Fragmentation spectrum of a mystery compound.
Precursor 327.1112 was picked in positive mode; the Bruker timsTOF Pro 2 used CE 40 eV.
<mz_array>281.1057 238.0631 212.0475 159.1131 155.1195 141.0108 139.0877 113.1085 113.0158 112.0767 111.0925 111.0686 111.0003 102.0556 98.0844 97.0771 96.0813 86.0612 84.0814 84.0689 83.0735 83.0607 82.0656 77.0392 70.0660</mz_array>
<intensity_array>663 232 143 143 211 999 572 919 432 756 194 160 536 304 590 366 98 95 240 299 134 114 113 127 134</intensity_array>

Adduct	[M+H]+
Formula	C15H19ClN2O4
Groups	carboxylic acid, amide, tertiary amine, benzene ring, piperazine, aryl chloride
Smiles	CC(C(=O)O)N1CCN(C(=O)COc2ccc(Cl)cc2)CC1
